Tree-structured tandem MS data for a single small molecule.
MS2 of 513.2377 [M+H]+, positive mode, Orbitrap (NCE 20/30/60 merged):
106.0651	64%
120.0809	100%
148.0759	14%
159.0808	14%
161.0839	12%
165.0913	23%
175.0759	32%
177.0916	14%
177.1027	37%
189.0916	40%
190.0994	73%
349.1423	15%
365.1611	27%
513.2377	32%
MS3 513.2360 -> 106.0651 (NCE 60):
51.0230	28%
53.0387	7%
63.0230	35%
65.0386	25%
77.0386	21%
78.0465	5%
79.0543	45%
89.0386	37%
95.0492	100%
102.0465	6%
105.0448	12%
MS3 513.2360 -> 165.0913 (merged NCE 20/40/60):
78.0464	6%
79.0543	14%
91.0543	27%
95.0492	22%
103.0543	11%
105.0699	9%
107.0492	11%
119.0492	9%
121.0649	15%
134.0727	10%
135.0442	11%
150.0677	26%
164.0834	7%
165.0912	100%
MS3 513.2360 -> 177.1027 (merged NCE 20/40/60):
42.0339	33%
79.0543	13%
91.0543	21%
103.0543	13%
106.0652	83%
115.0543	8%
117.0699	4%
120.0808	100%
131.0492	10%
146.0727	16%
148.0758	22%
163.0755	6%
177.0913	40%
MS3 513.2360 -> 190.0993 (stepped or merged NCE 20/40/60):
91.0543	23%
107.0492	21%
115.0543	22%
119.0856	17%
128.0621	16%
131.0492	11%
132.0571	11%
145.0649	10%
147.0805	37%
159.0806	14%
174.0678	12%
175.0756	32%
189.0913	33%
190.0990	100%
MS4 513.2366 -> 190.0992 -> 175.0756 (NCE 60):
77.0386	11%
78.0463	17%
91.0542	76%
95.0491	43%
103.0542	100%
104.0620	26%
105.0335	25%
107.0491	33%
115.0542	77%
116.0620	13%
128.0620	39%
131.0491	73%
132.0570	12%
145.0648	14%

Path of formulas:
C29H32F3N2O3+ -(C22H24F3NO3)-> C7H8N+
C29H32F3N2O3+ -(C19H19F3N2O)-> C10H13O2+
C29H32F3N2O3+ -(C19H19F3O2)-> C10H13N2O+
C29H32F3N2O3+ -(C17H18F3N2O)-> C12H14O2+ -(CH3)-> C11H11O2+
1. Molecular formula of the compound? C29H31F3N2O3
2. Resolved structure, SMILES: CNC(=O)C(c1ccccc1)N1CCc2cc(OC)c(OC)cc2C1CCc1ccc(C(F)(F)F)cc1
3. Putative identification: Almorexant
